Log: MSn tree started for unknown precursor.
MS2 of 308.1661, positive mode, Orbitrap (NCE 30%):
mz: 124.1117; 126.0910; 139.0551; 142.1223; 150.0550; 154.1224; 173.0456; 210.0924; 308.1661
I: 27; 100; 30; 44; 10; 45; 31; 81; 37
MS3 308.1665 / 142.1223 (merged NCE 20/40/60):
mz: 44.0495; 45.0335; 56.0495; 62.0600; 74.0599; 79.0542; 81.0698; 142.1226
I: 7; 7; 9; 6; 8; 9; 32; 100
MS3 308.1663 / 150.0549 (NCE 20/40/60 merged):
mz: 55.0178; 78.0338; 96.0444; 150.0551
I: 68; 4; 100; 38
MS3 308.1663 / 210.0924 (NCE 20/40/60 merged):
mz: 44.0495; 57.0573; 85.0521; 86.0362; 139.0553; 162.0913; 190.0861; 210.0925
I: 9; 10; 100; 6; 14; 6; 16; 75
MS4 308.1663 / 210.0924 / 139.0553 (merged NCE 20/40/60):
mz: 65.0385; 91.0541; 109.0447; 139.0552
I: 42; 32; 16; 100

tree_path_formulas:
C17H23FNO3+, minus C9H7FO2 gives C8H16NO+
C17H23FNO3+, minus C9H15FO gives C8H8NO2+
C17H23FNO3+, minus C6H10O gives C11H13FNO2+, minus C3H5NO gives C8H8FO+
adduct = [M+H]+
formula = C17H22FNO3
smiles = c1cc(C)cc(OCC(=O)N2CCOC3CCCCC32)c1F
